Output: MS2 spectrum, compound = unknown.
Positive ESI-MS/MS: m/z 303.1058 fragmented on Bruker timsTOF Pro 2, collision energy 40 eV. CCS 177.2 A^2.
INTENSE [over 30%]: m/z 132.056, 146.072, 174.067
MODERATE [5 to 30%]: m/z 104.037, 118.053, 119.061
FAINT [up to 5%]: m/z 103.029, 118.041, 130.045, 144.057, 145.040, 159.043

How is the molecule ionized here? [M+H]+. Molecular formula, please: C15H12F2N4O. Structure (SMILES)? CN(CC(=O)Nc1cc(F)cc(F)c1)c1ccc(C#N)nc1.
